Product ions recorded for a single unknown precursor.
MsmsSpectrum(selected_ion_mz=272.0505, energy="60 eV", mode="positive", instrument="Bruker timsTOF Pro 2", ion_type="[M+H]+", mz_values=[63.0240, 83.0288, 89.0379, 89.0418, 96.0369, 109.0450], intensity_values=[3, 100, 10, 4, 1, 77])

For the [M+H]+ case the neutral comes to 272.0505 - 1.0073 = 271.0432 Da.
Within 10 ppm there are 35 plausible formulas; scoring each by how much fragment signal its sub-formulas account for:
C10H7F6NO +0.1 ppm, 98%
C10H10FN3O3S +2.0 ppm, 100%
C13H6F5N +4.4 ppm, 98%
C10H10F5NS -8.1 ppm, 100%
Both C10H10FN3O3S and C10H10F5NS account for the product ions equally. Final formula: C10H10FN3O3S (+2.0 ppm, RDBE 7).
Main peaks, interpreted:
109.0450 C7H6F+, loss of C3H5N3O3S; fluorobenzyl
89.0379 C7H5+, loss of C3H6FN3O3S
Putative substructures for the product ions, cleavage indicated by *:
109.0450 *c1ccc(F)cc1C
89.0379 *c1ccc(*)c(C)c1
Assigned: 4-fluoro-2-methyl-N-(4-methyl-1,2,5-oxadiazol-3-yl)benzene-1-sulfonamide / C10H10FN3O3S / Cc1cc(F)ccc1S(=O)(=O)Nc1nonc1C
Isomers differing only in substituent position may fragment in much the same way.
